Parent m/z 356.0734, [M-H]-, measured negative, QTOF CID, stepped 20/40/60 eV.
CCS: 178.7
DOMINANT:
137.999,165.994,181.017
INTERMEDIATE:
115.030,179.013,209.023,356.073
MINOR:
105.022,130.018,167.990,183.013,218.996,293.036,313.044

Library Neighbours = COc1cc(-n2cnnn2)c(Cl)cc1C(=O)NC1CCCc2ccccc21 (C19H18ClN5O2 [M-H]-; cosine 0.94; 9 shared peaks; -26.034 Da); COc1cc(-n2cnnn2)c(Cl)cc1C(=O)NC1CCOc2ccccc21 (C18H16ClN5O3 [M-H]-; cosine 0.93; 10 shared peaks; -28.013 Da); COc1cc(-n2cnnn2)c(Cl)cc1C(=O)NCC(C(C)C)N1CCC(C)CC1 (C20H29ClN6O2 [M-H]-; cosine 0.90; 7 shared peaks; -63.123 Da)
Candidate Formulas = C14H14ClF2N5O2 (+0.7 ppm), C17H15F4NOS (-1.0 ppm), C15H9F2N7O2 (+5.9 ppm); 108 CHNOPSFCl formulas within 10 ppm
Formula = C14H14ClF2N5O2
Fragments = 209.023 C8H6ClN4O-, 179.013 C7H4ClN4-
Rdbe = 9
Smiles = COc1cc(-n2cnnn2)c(Cl)cc1C(=O)NC1CCCC1(F)F
Name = 5-chloro-N-(2,2-difluorocyclopentyl)-2-methoxy-4-(1H-1,2,3,4-tetrazol-1-yl)benzamide
